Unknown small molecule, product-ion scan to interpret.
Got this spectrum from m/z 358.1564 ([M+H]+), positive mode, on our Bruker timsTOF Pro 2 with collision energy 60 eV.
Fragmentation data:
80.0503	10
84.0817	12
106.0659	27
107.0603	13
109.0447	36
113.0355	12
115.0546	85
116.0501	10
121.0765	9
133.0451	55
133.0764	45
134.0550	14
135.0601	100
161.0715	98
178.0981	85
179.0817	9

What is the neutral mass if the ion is [M+H]+? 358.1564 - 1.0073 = 357.1491 Da.
Formula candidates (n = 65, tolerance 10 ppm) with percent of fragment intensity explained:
C19H20FN3O3 +0.7 ppm, 100%
C16H21F2N3O4 -2.5 ppm, 100%
C13H21FN7O2P +3.6 ppm, 100%
C12H17F2N9O2 +5.0 ppm, 100%
NOTE: C19H20FN3O3 and C16H21F2N3O4 tie on coverage -> reporting C19H20FN3O3 (+0.7 ppm, RDBE 11)
Going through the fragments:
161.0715 C9H9N2O+, loss of C10H12FNO2
135.0601 C9H8F+, loss of C10H13N3O3
133.0764 C8H9N2+, loss of C11H12FNO3
133.0451 C9H6F+, loss of C10H15N3O3
115.0546 C9H7+, loss of C10H14FN3O3
It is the C19H20FN3O3 compound drawn as O=C(O)c1cn[nH]c1C1CCCCN1C(=O)CC=Cc1ccc(F)cc1.
